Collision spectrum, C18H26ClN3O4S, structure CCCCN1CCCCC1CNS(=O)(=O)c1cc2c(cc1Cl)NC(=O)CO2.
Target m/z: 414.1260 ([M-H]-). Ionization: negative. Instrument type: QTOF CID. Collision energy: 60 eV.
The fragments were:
# +++ 30-100%
180.9936
# ++ 5-30%
118.0304,119.0378,145.0168,152.9986,154.0065,196.9884
CCS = 194.7
